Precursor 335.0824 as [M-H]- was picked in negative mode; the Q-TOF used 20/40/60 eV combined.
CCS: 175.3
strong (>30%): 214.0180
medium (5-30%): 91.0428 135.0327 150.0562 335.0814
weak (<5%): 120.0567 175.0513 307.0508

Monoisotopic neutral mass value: 336.0892. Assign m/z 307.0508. C12H11N4O4S-. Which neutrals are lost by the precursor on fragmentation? C2H4 (ethylene) to 307.0508. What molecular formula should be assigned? C14H16N4O4S. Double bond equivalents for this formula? 9. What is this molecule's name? methyl 3-{[1-(4H-1,2,4-triazol-3-yl)cyclobutyl]sulfamoyl}benzoate. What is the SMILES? COC(=O)c1cccc(S(=O)(=O)NC2(c3nnc[nH]3)CCC2)c1.
